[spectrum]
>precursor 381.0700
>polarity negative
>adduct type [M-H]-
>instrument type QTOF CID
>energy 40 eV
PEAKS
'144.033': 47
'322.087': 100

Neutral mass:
382.0769
Neutral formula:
C15H18N4O4S2
Detected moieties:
amide, sulfonamide, benzene ring, morpholine
What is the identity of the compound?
4-[(2,6-dimethylmorpholin-4-yl)sulfonyl]-N-(1,3,4-thiadiazol-2-yl)benzamide
Propose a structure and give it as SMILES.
CC1CN(S(=O)(=O)c2ccc(C(=O)Nc3nncs3)cc2)CC(C)O1
